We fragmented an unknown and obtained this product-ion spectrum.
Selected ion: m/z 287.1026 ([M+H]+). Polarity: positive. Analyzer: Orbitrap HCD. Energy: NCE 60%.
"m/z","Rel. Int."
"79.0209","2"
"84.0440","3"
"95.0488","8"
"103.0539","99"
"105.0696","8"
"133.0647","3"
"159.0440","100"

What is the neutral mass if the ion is [M+H]+? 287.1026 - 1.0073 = 286.0953 Da.
18 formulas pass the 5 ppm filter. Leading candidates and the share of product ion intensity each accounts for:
C15H14N2O4 -0.1 ppm, 99%
C8H14N8O2S -2.5 ppm, 99%
C9H15N6O3P +3.5 ppm, 99%
Candidate C15H14N2O4 preferred (-0.1 ppm, RDBE 10); candidates such as C8H14N8O2S achieve the same coverage only with more heteroatom kinds.
Formulas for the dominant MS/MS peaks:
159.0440 C10H7O2+, loss of C5H8N2O2
105.0696 C8H9+, loss of C7H6N2O4
103.0539 C8H7+, loss of C7H8N2O4
84.0440 C4H6NO+, loss of C11H9NO3
Substructures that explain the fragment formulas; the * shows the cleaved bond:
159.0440 *C(=O)c1cc2cc(C)ccc2o1
It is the C15H14N2O4 compound drawn as c1c(C(=O)NC2CCC(=O)NC2=O)oc2ccc(C)cc12.
